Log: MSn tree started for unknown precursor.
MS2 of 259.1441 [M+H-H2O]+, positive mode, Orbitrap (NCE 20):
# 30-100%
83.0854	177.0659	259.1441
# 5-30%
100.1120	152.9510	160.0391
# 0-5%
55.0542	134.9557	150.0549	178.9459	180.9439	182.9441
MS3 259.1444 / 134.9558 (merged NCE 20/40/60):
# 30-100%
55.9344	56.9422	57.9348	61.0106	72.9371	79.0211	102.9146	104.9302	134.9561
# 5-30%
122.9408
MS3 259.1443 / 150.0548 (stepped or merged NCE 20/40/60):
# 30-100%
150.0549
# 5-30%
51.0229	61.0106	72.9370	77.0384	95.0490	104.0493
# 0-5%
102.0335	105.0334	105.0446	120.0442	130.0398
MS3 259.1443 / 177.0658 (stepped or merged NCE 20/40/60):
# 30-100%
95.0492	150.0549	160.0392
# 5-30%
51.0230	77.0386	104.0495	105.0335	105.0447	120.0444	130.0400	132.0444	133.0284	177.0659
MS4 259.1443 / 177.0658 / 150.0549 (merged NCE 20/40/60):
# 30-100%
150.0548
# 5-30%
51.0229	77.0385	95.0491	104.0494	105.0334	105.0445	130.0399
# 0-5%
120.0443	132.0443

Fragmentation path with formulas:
C15H19N2O2+, minus C6H10 gives C9H9N2O2+, minus CHN gives C8H8NO2+
FORMULA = C15H20N2O3
SMILES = CC(C)(O)C(C)(C)NC(=O)Cc1noc2ccccc12
